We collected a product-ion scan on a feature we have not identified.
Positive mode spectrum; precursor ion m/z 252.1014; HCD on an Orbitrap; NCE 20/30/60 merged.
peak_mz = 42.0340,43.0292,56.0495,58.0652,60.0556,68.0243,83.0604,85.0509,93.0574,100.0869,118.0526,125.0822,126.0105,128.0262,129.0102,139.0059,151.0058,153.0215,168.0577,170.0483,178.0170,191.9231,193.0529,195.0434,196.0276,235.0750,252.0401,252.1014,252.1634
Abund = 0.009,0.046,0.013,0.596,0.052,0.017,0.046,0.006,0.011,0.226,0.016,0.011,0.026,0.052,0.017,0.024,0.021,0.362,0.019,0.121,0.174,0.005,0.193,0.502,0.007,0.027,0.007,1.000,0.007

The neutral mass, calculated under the [M+H]+ assumption, is 252.1014 - 1.0073 = 251.0941 Da.
Exam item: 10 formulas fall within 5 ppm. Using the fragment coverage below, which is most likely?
C6H11F2N7O2 -0.4 ppm, 80%
C8H17N3O4S +0.6 ppm, 94%
C11H14ClN5 +1.4 ppm, 99%
C8H17N3O4S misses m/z 128.0262; C11H14ClN5 gets it as C6H7ClN+.
Fragment-based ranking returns C11H14ClN5; error = +1.4 ppm, RDBE = 7.
Diagnostic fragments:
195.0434 C8H8ClN4+, loss of C3H7N
193.0529 C10H10ClN2+, loss of CH5N3
178.0170 C8H5ClN3+, loss of C3H10N2
170.0483 C7H9ClN3+, loss of C4H6N2
153.0215 C7H6ClN2+, loss of C4H9N3
100.0869 C4H10N3+, loss of C7H5ClN2
58.0652 C3H8N+, loss of C8H7ClN4
Substructure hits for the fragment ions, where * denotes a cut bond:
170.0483 *N=C(N)N(*)c1ccc(Cl)cc1
It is Cycloguanil, C11H14ClN5; SMILES string CC1(C)N=C(N)N=C(N)N1c1ccc(Cl)cc1.
